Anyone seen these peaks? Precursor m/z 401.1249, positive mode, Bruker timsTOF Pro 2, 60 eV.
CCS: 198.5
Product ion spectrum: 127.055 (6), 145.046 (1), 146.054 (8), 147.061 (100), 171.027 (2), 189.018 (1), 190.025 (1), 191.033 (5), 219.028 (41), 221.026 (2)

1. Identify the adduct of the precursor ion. [M+H]+
2. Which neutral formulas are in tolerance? C21H24Cl2F2O (+1.0 ppm), C20H18F2N4OS (+1.7 ppm), C10H13F5N10O2 (+8.3 ppm); 184 CHNOPSFCl formulas within 10 ppm
3. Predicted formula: C20H18F2N4OS
4. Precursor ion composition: C20H19F2N4OS+
5. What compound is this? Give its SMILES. c1(F)ccc(-c2sc(C(=O)N3CCN(c4ncc(F)cn4)CC3)cc2C)cc1
6. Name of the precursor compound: 5-fluoro-2-{4-[5-(4-fluorophenyl)-4-methylthiophene-2-carbonyl]piperazin-1-yl}pyrimidine
